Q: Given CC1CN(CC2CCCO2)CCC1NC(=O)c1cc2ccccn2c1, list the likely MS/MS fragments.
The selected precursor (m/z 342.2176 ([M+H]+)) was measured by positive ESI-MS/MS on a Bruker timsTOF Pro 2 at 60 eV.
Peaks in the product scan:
[144.0450,91]
[118.0659,3]
[116.0498,100]
[112.1126,3]
[89.0387,18]
[70.0654,5]
CCS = 190.1
